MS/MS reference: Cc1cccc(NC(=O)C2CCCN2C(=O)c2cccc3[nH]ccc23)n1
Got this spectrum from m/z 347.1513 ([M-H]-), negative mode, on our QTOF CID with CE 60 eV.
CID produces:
107.0611 ... 100 (C6H7N2-)
183.0311 ... 7
183.0588 ... 7
204.1132 ... 4 (C11H14N3O-)
211.0459 ... 6
211.0510 ... 21 (C12H7N2O2-)
211.0558 ... 5
239.0815 ... 6 (C14H11N2O2-)
Collision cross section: 189.7
